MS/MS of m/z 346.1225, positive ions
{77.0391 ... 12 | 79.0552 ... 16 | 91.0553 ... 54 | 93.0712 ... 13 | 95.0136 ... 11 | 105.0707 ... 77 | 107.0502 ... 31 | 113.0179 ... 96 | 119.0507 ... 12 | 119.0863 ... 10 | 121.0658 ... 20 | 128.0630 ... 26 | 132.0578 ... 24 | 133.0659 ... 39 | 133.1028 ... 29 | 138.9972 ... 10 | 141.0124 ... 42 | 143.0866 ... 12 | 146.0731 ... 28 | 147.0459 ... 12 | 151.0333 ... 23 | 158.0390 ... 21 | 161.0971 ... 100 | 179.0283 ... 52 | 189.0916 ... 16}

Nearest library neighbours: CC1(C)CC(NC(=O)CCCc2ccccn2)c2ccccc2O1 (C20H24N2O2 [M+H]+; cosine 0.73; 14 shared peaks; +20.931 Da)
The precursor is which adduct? [M+H]+
Assigned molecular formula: C17H19N3O3S
Q: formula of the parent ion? C17H20N3O3S+
Fragment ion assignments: 179.0283 C8H7N2OS+, 161.0971 C11H13O+, 113.0179 C4H5N2S+, 105.0707 C8H9+, 91.0553 C7H7+
Degree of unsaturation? 10
Best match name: N-[4-(carbamoylmethyl)-1,3-thiazol-2-yl]-2-[5-(2-methylcyclopropyl)furan-2-yl]cyclopropane-1-carboxamide
Identify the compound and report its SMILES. CC1CC1c1ccc(C2CC2C(=O)Nc2nc(CC(N)=O)cs2)o1
Instrument: Bruker timsTOF Pro 2
Which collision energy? 40 eV
CCS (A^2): 193.7
